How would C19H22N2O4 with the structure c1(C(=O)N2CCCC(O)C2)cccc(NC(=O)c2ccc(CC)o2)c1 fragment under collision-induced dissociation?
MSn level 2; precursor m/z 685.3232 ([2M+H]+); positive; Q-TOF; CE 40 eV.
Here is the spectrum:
84.081;0.03 = C5H10N+, 242.082;0.50 = C14H12NO3+, 325.155;0.18 = C19H21N2O3+, 343.167;1.00 = C19H23N2O4+
Ion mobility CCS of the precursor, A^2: 255.9
